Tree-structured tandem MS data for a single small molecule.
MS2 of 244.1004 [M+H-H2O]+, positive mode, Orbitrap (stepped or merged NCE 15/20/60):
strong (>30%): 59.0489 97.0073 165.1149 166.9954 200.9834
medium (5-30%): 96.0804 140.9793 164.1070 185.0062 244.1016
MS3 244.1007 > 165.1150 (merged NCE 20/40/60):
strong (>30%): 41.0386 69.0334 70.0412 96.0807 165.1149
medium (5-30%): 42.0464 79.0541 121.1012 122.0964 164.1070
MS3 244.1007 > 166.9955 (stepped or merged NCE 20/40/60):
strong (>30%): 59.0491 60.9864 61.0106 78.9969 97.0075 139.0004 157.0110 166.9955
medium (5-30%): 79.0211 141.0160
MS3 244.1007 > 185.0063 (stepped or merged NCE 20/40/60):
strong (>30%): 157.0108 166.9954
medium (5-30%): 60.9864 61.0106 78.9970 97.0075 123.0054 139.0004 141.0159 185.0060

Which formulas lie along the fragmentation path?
C11H18NO3S+ -(CH3O2S)-> C10H15NO+
C11H18NO3S+ -(H13NO2)-> C11H5OS+
Question: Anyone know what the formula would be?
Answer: C11H19NO4S
Question: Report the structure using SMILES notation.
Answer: CC(C)(C(=O)N1CC(O)(C2CC2)C1)S(C)(=O)=O
